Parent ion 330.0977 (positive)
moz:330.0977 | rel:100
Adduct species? [M+H]+
Q: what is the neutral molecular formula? C18H19NOS2
Calc. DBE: 10
Instrument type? Orbitrap ID-X
Energy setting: 20% (normalized)
